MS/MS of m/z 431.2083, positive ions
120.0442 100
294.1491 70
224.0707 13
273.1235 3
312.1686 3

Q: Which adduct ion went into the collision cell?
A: [M+H]+
Q: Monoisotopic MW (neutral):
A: 430.2005
Q: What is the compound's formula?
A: C25H26N4O3
Q: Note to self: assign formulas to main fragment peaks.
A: 294.1491 C19H20NO2+; 224.0707 C14H10NO2+; 120.0442 C7H6NO+
Q: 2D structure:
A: CCCCCOc1ccc(C2Nc3ccccc3C(=O)N2NC(=O)c2ccncc2)cc1
Q: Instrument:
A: Orbitrap ID-X
Q: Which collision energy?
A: NCE 30
